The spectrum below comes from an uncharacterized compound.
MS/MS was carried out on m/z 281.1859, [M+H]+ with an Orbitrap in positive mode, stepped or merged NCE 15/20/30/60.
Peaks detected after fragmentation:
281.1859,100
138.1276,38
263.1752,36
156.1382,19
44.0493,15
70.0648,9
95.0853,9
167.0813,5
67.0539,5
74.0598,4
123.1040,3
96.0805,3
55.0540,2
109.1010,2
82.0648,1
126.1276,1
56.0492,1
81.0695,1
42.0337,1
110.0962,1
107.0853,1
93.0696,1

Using [M+H]+, the arithmetic 281.1859 - 1.0073 gives 280.1786 Da for M.
Formula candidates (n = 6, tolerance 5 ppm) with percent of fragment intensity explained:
C15H24N2O3 -0.2 ppm, 100%
C13H26F2N2S +0.5 ppm, 58%
C8H24N8OS -2.7 ppm, 37%
C10H25ClN6O +2.8 ppm, 33%
C9H25N6O2P +3.4 ppm, 73%
Preferred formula C15H24N2O3 -- -0.2 ppm, RDBE 5, strongest fragment support.
Fragment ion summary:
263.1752 C15H23N2O2+, loss of water (H2O)
167.0813 C8H11N2O2+, loss of C7H14O
156.1382 C9H18NO+, loss of C6H7NO2
138.1276 C9H16N+, loss of C6H9NO3
95.0853 C7H11+, loss of C8H14N2O3
70.0648 C4H8N+, loss of C11H17NO3
44.0493 C2H6N+, loss of C13H19NO3
Each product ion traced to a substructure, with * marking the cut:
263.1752 *C(C)(C)C1CCN(Cc2noc3c2COCC3)CC1
156.1382 *CN1CCC(C(C)(C)O)CC1
138.1276 *CN1CCC(C(*)(C)C)CC1
Hence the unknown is CC(C)(O)C1CCN(Cc2noc3c2COCC3)CC1, corresponding to C15H24N2O3.
